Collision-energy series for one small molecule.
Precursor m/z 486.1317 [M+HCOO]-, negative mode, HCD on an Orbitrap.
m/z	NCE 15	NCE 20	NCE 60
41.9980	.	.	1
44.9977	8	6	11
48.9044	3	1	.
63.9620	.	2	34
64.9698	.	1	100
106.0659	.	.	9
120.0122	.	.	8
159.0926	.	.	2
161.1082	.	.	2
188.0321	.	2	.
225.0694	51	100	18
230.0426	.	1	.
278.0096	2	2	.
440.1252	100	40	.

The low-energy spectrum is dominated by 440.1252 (C20H21F3N3O3S-), the high-energy spectrum by 64.9698 (HO2S-).
Fragmentation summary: 440.1252 C20H21F3N3O3S-; 64.9698 HO2S-; 63.9620 O2S-. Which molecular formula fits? C20H22F3N3O3S. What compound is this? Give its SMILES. O=C(NCCS(=O)(=O)N1CCN(c2ccccc2)CC1)c1ccccc1C(F)(F)F.
